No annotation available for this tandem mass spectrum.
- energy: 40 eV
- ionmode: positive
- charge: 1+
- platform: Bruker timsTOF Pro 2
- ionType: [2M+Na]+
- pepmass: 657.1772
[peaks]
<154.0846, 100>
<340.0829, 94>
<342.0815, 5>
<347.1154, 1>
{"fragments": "340.0829 C13H19NNaO6S+; 154.0846 C6H13NNaO2+", "formula": "C13H19NO6S", "rdbe": "5", "smiles": "COc1cccc(O)c1S(=O)(=O)N1CC(OC)C(OC)C1"}
